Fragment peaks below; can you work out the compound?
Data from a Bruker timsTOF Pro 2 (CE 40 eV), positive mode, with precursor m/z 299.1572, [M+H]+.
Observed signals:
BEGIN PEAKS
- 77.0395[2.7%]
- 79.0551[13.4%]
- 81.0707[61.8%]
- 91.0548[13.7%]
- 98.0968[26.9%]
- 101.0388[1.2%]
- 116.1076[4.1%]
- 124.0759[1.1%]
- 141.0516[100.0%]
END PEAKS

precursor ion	C15H21F2N2O2+
formula	C15H20F2N2O2
groups	alcohol, urea, benzene ring
smiles	O=C(NCc1ccc(C(F)F)cc1)NCC1CCC(O)C1
